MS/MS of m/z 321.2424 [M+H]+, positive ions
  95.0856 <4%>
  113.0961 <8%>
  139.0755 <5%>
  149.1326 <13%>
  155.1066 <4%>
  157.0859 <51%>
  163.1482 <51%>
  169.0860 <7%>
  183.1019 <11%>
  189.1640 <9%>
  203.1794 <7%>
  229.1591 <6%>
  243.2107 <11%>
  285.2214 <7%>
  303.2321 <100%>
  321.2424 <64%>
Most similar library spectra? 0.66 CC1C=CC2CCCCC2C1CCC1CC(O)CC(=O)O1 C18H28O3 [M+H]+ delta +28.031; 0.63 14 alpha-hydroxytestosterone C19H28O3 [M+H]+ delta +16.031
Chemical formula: C20H32O3
Fragment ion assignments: 303.2321 C20H31O2+; 163.1482 C12H19+; 157.0859 C8H13O3+
Compound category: Lipids and lipid-like molecules > Prenol lipids > Diterpenoids
Natural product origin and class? Terpenoids / Diterpenoids
Enter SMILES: CC1=CCC2C(C)(C)CCCC2(C)C12CCC(C)(CC(=O)O)O2
Putative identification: Grindelic acid
Genus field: Grindelia
Instrument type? Orbitrap ID-X
CE: 15% (normalized)
